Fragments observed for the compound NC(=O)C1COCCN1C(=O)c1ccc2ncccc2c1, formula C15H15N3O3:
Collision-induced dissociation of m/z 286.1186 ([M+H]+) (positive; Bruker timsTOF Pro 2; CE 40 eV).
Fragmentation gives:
STRONG, over 30%: [129.058]
MEDIUM, 5 to 30%: [128.050,156.045,158.060,174.056,183.056,241.098,286.119]
WEAK, up to 5%: [143.073,173.072,185.072,197.071,201.066,211.087,243.113]
